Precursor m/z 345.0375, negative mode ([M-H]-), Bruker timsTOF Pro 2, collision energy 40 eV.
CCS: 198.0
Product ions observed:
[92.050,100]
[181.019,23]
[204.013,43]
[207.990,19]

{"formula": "C16H14N2O3S2", "smiles": "O=C(CS(=O)Cc1csc(-c2ccco2)n1)Nc1ccccc1"}
